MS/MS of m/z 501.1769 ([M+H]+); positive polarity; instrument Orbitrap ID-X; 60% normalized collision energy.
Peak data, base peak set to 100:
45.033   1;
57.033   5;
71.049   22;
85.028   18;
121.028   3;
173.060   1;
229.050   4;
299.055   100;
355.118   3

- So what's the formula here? C26H28O10
- Compound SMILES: c1(CC=C(C)C)c(O)cc(O)c2c(=O)c(OC3OC(C)C(O)C(O)C3O)c(-c3ccc(O)cc3)oc12
- What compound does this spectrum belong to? Baohuoside II
